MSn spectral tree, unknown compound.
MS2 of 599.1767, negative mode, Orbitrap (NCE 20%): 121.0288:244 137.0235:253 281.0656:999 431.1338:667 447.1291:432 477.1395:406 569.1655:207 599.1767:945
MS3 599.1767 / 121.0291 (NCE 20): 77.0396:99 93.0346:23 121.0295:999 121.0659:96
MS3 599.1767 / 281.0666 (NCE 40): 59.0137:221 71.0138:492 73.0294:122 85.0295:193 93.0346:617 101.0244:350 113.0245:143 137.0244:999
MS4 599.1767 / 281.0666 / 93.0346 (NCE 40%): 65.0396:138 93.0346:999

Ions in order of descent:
C30H31O13-, minus C23H26O11 gives C7H5O2-
C30H31O13-, minus C17H18O6 gives C13H13O7-, minus C7H8O6 gives C6H5O-
Question: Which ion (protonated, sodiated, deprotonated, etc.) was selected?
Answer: [M-H]-
Question: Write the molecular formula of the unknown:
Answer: C30H32O13
Question: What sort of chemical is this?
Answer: Prenol lipids
Question: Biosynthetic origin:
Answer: Terpenoids > Monoterpenoids > Pinane monoterpenoids
Question: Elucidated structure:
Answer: CC12CC3(O)OC(O1)C1(COC(=O)c4ccccc4)C3CC21OC1OC(COC(=O)c2ccc(O)cc2)C(O)C(O)C1O
Question: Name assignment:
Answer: mudanpioside C
